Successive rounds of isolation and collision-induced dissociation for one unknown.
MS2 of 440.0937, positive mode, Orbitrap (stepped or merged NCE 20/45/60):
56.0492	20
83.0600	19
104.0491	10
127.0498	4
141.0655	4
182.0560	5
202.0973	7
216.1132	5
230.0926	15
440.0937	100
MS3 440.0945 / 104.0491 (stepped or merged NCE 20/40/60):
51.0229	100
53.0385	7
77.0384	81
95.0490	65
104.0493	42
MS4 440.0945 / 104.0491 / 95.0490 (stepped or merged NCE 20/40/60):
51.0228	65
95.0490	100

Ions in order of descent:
C21H19ClN5O2S+, minus C14H13ClN4O2S gives C7H6N+
{"adduct": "[M+H]+", "formula": "C21H18ClN5O2S", "smiles": "Cc1c(N=C2SCC(=O)N2N=Cc2ccccc2Cl)c(=O)n(-c2ccccc2)n1C"}
